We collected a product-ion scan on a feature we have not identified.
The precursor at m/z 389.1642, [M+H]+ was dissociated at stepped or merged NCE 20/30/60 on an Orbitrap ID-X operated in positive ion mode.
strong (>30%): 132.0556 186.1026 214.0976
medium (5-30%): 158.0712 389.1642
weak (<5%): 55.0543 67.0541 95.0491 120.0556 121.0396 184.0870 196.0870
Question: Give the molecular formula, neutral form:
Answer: C19H24N4O3S
Question: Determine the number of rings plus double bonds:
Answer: 10
Question: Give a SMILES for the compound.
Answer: N#Cc1ccc(N2CCC(C(=O)N(C3CC3)C3CCS(=O)(=O)C3)CC2)nc1
